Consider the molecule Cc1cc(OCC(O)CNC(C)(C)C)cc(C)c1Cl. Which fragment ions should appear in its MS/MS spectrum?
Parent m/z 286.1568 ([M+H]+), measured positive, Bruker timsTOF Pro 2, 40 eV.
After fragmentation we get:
Tall (above 30% of base peak) at m/z 169.0419 [C9H10ClO+], 160.0885, 139.0315 [C8H8Cl+], 131.0858 [C10H11+], 159.0810 [C11H11O+], 74.0604 [C3H8NO+], 167.0626 [C10H12Cl+], 195.0574 [C11H12ClO+].
